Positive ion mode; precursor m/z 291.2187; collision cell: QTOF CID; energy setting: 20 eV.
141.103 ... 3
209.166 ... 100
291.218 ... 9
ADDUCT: [M+H]+
NEUTRAL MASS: 290.2107
FORMULA: C16H26N4O
FRAGMENTS: 209.166 C12H21N2O+
GROUPS: urea; pyrrolidine; imidazole
SMILES: Cc1nccn1CC1CCCN1C(=O)N(C)C1CCCC1
